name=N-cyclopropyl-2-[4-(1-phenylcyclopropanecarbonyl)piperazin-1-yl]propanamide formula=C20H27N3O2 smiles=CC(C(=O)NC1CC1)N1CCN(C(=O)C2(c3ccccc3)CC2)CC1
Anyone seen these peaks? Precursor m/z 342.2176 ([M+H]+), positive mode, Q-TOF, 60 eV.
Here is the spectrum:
# abundant
117.070 [C9H9+], 115.055 [C9H7+], 91.055 [C7H7+]
Collision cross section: 187.4
